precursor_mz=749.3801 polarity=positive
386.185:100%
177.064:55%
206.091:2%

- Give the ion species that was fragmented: [2M+Na]+
- Suggest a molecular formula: C22H25N3O2
- SMILES: O=C(CNC(=O)N1CC=C(c2cccc3ccccc23)CC1)N1CCCC1
- Instrument: Bruker timsTOF Pro 2
- Collision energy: 60 eV
- Collision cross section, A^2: 277.6
